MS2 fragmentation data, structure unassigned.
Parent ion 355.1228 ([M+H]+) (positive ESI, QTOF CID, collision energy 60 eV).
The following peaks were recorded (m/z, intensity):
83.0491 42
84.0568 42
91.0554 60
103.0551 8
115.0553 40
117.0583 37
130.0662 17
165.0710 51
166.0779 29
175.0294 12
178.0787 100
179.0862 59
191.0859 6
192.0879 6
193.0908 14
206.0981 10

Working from [M+H]+: M = 355.1228 - 1.0073 = 354.1155 Da.
Taking C18H18N4O2S from the 94 candidates at 10 ppm (+1.3 ppm error, RDBE 12).
Proposed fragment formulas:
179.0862 C14H11+, loss of C4H8N4O2S
178.0787 C14H10+, loss of C4H9N4O2S
166.0779 C13H10+, loss of C5H9N4O2S
165.0710 C13H9+, loss of C5H10N4O2S
130.0662 C9H8N+, loss of C9H11N3O2S
117.0583 C8H7N+, loss of C10H12N3O2S
115.0553 C9H7+, loss of C9H12N4O2S
91.0554 C7H7+, loss of C11H12N4O2S; benzyl/tropylium
84.0568 C3H6N3+, loss of C15H13NO2S
Fragment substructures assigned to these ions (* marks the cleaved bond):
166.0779 *c1ccccc1C(*)c1ccccc1
165.0710 *c1ccccc1C(*)c1ccccc1
130.0662 *C1CN(*)Cc2ccccc21
84.0568 *c1cnnn1C
The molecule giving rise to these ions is Cn1nncc1S(=O)(=O)N1Cc2ccccc2C(c2ccccc2)C1 (C18H18N4O2S).
